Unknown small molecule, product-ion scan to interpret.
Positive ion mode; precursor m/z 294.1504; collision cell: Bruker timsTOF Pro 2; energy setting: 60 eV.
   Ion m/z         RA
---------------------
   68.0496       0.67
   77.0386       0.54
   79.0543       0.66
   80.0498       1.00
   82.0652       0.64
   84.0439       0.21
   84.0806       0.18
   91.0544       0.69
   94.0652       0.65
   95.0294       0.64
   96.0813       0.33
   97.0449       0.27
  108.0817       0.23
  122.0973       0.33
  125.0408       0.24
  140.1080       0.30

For [M+H]+ the neutral molecule weighs 294.1504 - 1.0073 = 293.1431.
Taking C16H20FNO3 from the 18 candidates at 10 ppm (+1.4 ppm error, RDBE 7).
Going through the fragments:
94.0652 C6H8N+, loss of C10H13FO3
91.0544 C7H7+, loss of C9H14FNO3
80.0498 C5H6N+, loss of C11H15FO3
79.0543 C6H7+, loss of C10H14FNO3
68.0496 C4H6N+, loss of C12H15FO3
Compound: 2-(3-fluorophenoxy)-1-{9-hydroxy-3-azabicyclo[3.3.1]nonan-3-yl}ethan-1-one. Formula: C16H20FNO3. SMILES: O=C(COc1cccc(F)c1)N1CC2CCCC(C1)C2O.
